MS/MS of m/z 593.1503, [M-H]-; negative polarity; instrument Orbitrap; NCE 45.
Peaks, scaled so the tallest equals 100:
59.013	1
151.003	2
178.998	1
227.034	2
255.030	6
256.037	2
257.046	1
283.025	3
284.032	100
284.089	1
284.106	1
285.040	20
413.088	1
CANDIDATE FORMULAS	C17H36ClN8O7PS2 (+0.2 ppm), C30H26ClF3N6S (-0.8 ppm), C23H26ClF2N10O3P (-1.3 ppm), C27H30O15 (-1.5 ppm), C30H20F6N6O (-4.5 ppm); 450 CHNOPSFCl formulas within 5 ppm
FORMULA	C27H30O15
CLASS	Flavonoids
NP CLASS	Shikimates and Phenylpropanoids / Flavonoids
GROUPS	phenol, alcohol, glycoside, benzene ring
SMILES	CC1OC(Oc2c(-c3ccc(O)cc3)oc3cc(O)cc(O)c3c2=O)C(OC2OC(CO)C(O)C(O)C2O)C(O)C1O
NAME	Kaempferol-3-O-glucosyl(1-2)rhamnoside
REPORTED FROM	Ginkgo biloba
